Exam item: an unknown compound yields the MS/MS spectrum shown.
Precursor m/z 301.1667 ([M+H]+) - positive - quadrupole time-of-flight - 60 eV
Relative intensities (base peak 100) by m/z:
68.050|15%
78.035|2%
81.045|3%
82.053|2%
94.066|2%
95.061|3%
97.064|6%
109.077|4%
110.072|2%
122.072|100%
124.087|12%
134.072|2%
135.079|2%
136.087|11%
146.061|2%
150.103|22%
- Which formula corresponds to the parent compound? C16H20N4O2
- Structure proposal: CC(=O)Nc1ccccc1OCc1nnc(C2CCC2)n1C
- What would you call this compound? N-{2-[(5-cyclobutyl-4-methyl-4H-1,2,4-triazol-3-yl)methoxy]phenyl}acetamide
